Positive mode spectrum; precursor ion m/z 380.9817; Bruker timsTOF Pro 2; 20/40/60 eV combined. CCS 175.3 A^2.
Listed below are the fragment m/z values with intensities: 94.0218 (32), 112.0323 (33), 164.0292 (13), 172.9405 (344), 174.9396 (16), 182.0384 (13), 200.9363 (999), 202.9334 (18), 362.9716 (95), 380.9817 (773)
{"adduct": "[M+H]+", "neutral_mass": "379.9743", "precursor_ion": "C14H11BrFN4OS+", "fragments": "362.9716 C14H9BrFN4S+, 172.9405 C6H3BrF+, 94.0218 C6H3F+", "neutral_losses": "H2O (water) to 362.9716", "formula": "C14H10BrFN4OS", "rdbe": "11", "groups": "amide, benzene ring, pyrazole, thiazole, aryl fluoride, aryl bromide", "smiles": "Cn1cc(-c2csc(NC(=O)c3cc(F)ccc3Br)n2)cn1"}
